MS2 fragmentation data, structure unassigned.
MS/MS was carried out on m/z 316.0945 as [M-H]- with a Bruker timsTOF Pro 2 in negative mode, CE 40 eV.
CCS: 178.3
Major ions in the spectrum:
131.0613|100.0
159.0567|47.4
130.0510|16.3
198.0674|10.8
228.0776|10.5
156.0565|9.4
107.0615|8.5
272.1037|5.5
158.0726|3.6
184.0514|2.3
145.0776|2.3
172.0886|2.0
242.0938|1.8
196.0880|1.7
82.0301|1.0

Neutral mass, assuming [M-H]-: 316.0945 + 1.0073 = 317.1018 Da.
Filtering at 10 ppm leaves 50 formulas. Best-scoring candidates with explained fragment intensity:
C15H15N3O5 +1.9 ppm, 100%
C13H20NO6P -3.3 ppm, 100%
C9H16N7O4P +5.2 ppm, 100%
Candidate C15H15N3O5 preferred (+1.9 ppm, RDBE 10); candidates such as C13H20NO6P achieve the same coverage only with more heteroatom kinds.
The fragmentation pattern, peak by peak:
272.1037 C14H14N3O3-, loss of carbon dioxide (CO2)
228.0776 C12H10N3O2-, loss of C3H4O3
198.0674 C11H8N3O-, loss of C4H6O4
159.0567 C9H7N2O-, loss of C6H7NO4
156.0565 C9H6N3-, loss of C6H8O5
131.0613 C8H7N2-, loss of C7H7NO5
130.0510 C5H8NO3-, loss of C10H6N2O2
Give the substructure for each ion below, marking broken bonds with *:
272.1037 *C1CN(C(=O)c2cnc3cc(C)ccn3c2=O)CCO1
159.0567 *c1cnc2cc(C)ccn2c1=O
130.0510 *N1CCOC(C(=O)O)C1
Compound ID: 4-{8-methyl-4-oxo-4H-pyrido[1,2-a]pyrimidine-3-carbonyl}morpholine-2-carboxylic acid; molecular formula C15H15N3O5; SMILES Cc1ccn2c(=O)c(C(=O)N3CCOC(C(=O)O)C3)cnc2c1
